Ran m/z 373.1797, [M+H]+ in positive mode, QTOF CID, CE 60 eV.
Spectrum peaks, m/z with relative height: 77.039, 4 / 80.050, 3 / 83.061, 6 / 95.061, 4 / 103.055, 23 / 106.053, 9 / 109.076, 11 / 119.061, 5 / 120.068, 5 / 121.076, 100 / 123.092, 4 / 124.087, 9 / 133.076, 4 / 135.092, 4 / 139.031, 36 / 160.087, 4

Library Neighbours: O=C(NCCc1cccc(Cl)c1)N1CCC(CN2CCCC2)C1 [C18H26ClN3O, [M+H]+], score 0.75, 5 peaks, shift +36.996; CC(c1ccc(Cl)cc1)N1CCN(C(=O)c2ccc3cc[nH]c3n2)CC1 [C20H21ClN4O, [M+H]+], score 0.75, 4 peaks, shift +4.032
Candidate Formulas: C20H25ClN4O (+2.0 ppm), C20H27F3OS (-2.8 ppm), C17H28F4O2S (-5.9 ppm); 79 CHNOPSFCl formulas within 10 ppm
Formula: C20H25ClN4O
Groups: amide, tertiary amine, benzene ring, pyrrolidine, imidazole, aryl chloride
Smiles: Cn1ccnc1C1CN(CCc2ccc(Cl)cc2)CC1NC(=O)C1CC1
